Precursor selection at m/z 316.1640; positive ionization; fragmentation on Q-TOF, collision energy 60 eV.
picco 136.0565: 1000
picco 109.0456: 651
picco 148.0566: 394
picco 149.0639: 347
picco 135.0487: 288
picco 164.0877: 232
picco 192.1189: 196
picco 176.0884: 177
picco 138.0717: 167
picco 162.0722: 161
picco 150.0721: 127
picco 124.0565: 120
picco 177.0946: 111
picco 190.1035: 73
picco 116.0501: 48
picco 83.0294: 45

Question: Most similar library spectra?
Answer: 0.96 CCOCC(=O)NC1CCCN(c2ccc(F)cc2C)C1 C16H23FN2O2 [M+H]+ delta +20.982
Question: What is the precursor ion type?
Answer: [M+H]+
Question: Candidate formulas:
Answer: C11H22N7O2P (-1.7 ppm), C13H25F3NO2P (-2.5 ppm), C15H20F3N3O (+2.8 ppm), C14H25ClF3NO (-3.0 ppm); 31 CHNOPSFCl formulas within 10 ppm
Question: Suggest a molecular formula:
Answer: C15H20F3N3O
Question: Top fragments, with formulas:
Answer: 176.0884 C8H12F2NO+; 164.0877 C7H12F2NO+; 162.0722 C7H10F2NO+; 149.0639 C9H8FN+; 148.0566 C6H8F2NO+; 138.0717 C8H9FN+; 136.0565 C5H8F2NO+; 135.0487 C5H7F2NO+
Question: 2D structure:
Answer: Cc1cc(F)ccc1N1CCCC(NC(=O)NCC(F)F)C1
